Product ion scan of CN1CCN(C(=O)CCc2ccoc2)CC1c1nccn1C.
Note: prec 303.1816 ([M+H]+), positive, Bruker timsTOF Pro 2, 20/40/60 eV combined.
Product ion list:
# large (30-100%)
83.061 [C4H7N2+], 99.092 [C5H11N2+], 221.129 [C12H17N2O2+], 303.182 [C16H23N4O2+]
# medium (5-30%)
70.065 [C4H8N+], 81.034 [C5H5O+], 95.049 [C6H7O+], 98.084 [C5H10N2+]
Collision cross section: 162.6
